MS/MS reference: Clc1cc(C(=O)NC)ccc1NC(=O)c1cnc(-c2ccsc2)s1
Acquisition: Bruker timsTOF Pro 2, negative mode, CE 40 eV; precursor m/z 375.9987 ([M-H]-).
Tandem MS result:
             Mass RelativeIntensity             label
-----------------------------------------------------
         209.0124                21       C9H6ClN2O2-
         165.9785                21          C7H4NS2-
         151.9902               100         C7H3ClNO-
         116.0133                11           C7H2NO-
Ion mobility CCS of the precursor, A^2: 190.4
